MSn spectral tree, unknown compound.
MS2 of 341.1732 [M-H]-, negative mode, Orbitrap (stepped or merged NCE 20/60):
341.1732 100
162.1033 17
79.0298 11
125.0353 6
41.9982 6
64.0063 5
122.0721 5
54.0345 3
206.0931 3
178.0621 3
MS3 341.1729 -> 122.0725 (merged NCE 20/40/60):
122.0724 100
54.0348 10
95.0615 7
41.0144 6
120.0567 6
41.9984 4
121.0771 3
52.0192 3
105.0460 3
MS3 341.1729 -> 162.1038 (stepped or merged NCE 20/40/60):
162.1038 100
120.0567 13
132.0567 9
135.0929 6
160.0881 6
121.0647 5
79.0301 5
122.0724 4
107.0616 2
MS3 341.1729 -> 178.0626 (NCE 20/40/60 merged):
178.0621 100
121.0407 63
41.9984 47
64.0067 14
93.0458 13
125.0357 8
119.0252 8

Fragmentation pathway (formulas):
C17H21N6O2- -(C11H13N3O2)-> C6H8N3-
C17H21N6O2- -(C8H9N3O2)-> C9H12N3-
C17H21N6O2- -(C9H13N3)-> C8H8N3O2-
From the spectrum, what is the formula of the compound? C17H22N6O2. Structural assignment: Cc1ncnc(N2CC3CN(c4cc(=O)n(C)c(=O)[nH]4)CC3C2)c1C.
